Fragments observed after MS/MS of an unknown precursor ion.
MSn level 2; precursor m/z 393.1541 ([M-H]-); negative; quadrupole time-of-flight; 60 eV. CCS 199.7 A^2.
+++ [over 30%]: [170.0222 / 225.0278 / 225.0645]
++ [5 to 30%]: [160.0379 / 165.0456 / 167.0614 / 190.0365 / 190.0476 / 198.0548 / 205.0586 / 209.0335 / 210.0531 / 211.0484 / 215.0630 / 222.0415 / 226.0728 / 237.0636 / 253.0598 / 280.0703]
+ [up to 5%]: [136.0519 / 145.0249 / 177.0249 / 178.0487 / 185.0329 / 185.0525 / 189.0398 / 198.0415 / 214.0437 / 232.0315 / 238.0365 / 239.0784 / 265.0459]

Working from [M-H]-: M = 393.1541 + 1.0073 = 394.1614 Da.
121 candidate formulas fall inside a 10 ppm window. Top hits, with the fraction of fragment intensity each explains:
C17H18N10O2 -0.1 ppm, 99%
C13H23FN6O7 +0.4 ppm, 95%
C19H21F3N4O2 -0.7 ppm, 98%
C17H26N6OS2 +1.1 ppm, 99%
The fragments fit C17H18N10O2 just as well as C19H21F3N4O2, but the true formula is C19H21F3N4O2 (-0.7 ppm, RDBE 10).
Explaining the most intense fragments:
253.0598 C12H8F3N2O-, loss of C7H12N2O
237.0636 C12H8F3N2-, loss of C7H12N2O2
225.0645 C11H8F3N2-, loss of C8H12N2O2
222.0415 C11H5F3N2-, loss of C8H15N2O2
211.0484 C10H6F3N2-, loss of C9H14N2O2
210.0531 C11H7F3N-, loss of C8H13N3O2
209.0335 C10H4F3N2-, loss of C9H16N2O2
205.0586 C11H7F2N2-, loss of C8H13FN2O2
165.0456 C11H5N2-, loss of C8H15F3N2O2
Fragments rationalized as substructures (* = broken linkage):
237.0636 *c1cnn(-c2cccc(C(F)(F)F)c2)c1CC
225.0645 *Cc1c(*)cnn1-c1cccc(C(F)(F)F)c1
222.0415 *Cc1c(*)cnn1-c1cccc(C(F)(F)F)c1
211.0484 *c1cnn(-c2cccc(C(F)(F)F)c2)c1*
Best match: N-{5-ethyl-1-[3-(trifluoromethyl)phenyl]-1H-pyrazol-4-yl}-6-oxa-2-azaspiro[3.4]octane-2-carboxamide (C19H21F3N4O2), SMILES CCc1c(NC(=O)N2CC3(CCOC3)C2)cnn1-c1cccc(C(F)(F)F)c1
